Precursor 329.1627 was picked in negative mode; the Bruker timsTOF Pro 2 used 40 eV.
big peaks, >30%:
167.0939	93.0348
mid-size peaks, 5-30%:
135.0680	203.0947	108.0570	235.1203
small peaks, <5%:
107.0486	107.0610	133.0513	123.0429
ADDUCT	[M-H]-
CANDIDATE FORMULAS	C11H28Cl2N6O (-0.6 ppm), C17H22N4O3 (+2.4 ppm), C12H22F4N4O2 (+6.3 ppm), C10H19FN10O2 (+7.1 ppm); 39 CHNOPSFCl formulas within 10 ppm
FORMULA	C17H22N4O3
FRAGMENTS	203.0947 C10H11N4O-; 167.0939 C7H11N4O-; 135.0680 C6H7N4-; 108.0570 C5H6N3-; 93.0348 C6H5O-
SMILES	c1cccc(OCCCC(=O)N2CC(OC)C(c3c[nH]nn3)C2)c1
NAME	1-[(3S,4S)-3-methoxy-4-(1H-1,2,3-triazol-4-yl)pyrrolidin-1-yl]-4-phenoxybutan-1-one
